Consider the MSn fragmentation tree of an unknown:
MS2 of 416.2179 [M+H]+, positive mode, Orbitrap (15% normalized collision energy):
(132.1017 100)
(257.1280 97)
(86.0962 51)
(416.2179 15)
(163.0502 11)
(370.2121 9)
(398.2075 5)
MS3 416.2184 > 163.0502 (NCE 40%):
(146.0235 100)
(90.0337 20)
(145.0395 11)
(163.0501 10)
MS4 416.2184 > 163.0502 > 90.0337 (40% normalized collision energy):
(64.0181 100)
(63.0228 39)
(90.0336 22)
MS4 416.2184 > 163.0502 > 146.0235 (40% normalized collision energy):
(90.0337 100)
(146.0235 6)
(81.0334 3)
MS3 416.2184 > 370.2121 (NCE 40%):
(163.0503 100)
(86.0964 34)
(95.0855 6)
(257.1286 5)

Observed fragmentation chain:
C22H30N3O5+ -(C14H23NO3)-> C8H7N2O2+ -(H3N)-> C8H4NO2+
C22H30N3O5+ -(CH2O2)-> C21H28N3O3+
{"formula": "C22H29N3O5", "smiles": "CC(C)CC(NC(=O)C1CCC(Cn2c(=O)[nH]c3ccccc3c2=O)CC1)C(=O)O"}
